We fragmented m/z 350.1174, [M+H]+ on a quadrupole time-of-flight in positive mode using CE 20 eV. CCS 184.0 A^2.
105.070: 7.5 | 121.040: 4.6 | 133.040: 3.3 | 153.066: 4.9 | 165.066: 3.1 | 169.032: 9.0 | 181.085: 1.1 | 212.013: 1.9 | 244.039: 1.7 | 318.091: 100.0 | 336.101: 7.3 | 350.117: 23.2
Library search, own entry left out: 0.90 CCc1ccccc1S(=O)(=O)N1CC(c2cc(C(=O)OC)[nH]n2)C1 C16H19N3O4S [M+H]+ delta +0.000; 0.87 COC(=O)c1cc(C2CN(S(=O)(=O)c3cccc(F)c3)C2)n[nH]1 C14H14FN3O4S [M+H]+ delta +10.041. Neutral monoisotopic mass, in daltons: 349.1096. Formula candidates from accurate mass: C16H25ClFNS2 (+0.1 ppm), C16H19N3O4S (+1.4 ppm), C13H20FN3O5S (-1.9 ppm), C15H21ClFNO5 (+2.6 ppm), C10H24ClN3O6S (+7.7 ppm); 84 CHNOPSFCl formulas within 10 ppm. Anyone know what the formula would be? C16H19N3O4S. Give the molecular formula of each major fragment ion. 336.101 C15H18N3O4S+, 318.091 C15H16N3O3S+, 169.032 C8H9O2S+, 165.066 C8H9N2O2+, 153.066 C7H9N2O2+, 133.040 C7H5N2O+, 121.040 C6H5N2O+, 105.070 C8H9+. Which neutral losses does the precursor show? CH4O (methanol) to 318.091. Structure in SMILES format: COC(=O)c1cc(C2CN(S(=O)(=O)c3ccc(C)cc3C)C2)n[nH]1.
